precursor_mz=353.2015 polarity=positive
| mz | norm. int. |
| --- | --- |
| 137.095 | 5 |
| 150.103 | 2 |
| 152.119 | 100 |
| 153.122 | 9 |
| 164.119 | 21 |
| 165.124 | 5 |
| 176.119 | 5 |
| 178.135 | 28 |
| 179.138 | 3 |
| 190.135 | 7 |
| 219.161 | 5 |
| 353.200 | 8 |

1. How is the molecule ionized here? [M+H]+
2. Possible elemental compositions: C17H28N4O2S (+2.6 ppm), C9H24F4N8O2 (-4.6 ppm), C12H29ClN8S (+5.1 ppm), C16H32O6S (+6.4 ppm), C14H32N4O2S2 (-6.9 ppm); 36 CHNOPSFCl formulas within 10 ppm
3. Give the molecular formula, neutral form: C17H28N4O2S
4. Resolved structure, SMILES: Cc1cc(C(C)C)nc(N2CCN(S(=O)(=O)CCC3CC3)CC2)n1
5. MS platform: Bruker timsTOF Pro 2
6. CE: 40 eV
7. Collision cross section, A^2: 185.0
